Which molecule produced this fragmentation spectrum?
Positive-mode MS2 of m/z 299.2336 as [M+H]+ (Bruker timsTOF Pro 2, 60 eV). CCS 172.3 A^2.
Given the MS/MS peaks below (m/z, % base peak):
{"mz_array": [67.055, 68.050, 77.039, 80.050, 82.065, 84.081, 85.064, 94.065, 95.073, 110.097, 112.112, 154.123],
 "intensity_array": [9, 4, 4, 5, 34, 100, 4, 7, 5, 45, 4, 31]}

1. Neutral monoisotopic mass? 298.2256
2. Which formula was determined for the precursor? C16H31N2O3+
3. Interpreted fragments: 154.123 C9H16NO+; 110.097 C7H12N+; 95.073 C6H9N+; 94.065 C6H8N+; 84.081 C5H10N+; 82.065 C5H8N+; 80.050 C5H6N+; 67.055 C5H7+
4. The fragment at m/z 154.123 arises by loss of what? C7H15NO2
5. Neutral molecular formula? C16H30N2O3
6. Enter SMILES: CC(C)C(=O)NC1CCCN(CCOCC2CCCO2)C1
7. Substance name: 2-methyl-N-(1-{2-[(oxolan-2-yl)methoxy]ethyl}piperidin-3-yl)propanamide
